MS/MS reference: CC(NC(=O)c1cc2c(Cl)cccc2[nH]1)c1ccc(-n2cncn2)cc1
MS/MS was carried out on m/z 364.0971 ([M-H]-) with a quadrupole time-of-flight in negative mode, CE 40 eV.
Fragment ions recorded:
114.036 | 0.18 (C8H4N-)
117.045 | 0.02
143.062 | 0.07 (C9H7N2-)
144.058 | 0.24
149.005 | 0.08 (C8H4ClN-)
150.012 | 1.00 (C8H5ClN-)
295.052 | 0.07
364.098 | 0.06 (C19H15ClN5O-)
CCS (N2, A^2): 196.5
